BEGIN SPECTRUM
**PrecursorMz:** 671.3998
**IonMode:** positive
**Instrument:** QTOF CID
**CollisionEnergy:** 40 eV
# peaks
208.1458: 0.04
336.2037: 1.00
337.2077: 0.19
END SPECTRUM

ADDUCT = [2M+H]+
FORMULA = C16H25N5O3
SMILES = CCc1nnc(C2CCCN(CC(=O)N3CCNC(=O)C3)C2C)o1
NAME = 4-{2-[(2S,3S)-3-(5-ethyl-1,3,4-oxadiazol-2-yl)-2-methylpiperidin-1-yl]acetyl}piperazin-2-one
